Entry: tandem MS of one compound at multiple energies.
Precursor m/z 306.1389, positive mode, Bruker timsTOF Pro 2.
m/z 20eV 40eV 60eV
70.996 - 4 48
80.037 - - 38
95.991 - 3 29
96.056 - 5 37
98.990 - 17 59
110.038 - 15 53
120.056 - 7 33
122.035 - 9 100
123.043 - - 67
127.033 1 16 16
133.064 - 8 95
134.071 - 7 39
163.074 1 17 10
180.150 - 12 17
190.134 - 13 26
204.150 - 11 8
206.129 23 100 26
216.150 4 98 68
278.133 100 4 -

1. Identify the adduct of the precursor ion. [M+H]+
2. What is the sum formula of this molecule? C14H19N5OS
3. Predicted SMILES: Cc1nnsc1C(=O)Nc1cc(CC2CCCCC2)n[nH]1
4. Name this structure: N-[3-(cyclohexylmethyl)-1H-pyrazol-5-yl]-4-methyl-1,2,3-thiadiazole-5-carboxamide
